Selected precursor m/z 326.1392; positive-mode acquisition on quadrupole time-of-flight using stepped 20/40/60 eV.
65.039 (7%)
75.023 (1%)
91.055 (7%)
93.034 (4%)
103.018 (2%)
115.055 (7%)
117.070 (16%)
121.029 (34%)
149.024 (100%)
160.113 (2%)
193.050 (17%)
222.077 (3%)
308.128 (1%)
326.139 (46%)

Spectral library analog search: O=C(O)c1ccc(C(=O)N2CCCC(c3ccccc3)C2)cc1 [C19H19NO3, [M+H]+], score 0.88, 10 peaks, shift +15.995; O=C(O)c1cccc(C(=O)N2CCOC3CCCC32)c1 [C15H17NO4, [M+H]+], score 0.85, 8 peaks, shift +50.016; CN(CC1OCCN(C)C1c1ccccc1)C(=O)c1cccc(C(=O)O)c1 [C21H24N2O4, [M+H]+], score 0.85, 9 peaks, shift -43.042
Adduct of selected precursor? [M+H]+
Formulas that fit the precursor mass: C19H19NO4 (+1.6 ppm), C17H16FN5O (-6.0 ppm), C16H23NO4S (-8.8 ppm), C15H15N7O2 (+9.8 ppm); 45 CHNOPSFCl formulas within 10 ppm
What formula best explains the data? C19H19NO4
Annotated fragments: 193.050 C10H9O4+; 149.024 C8H5O3+; 121.029 C7H5O2+
Which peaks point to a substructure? 91.055 = benzyl/tropylium
Tentative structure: O=C(O)c1cccc(C(=O)N2CCOC(Cc3ccccc3)C2)c1
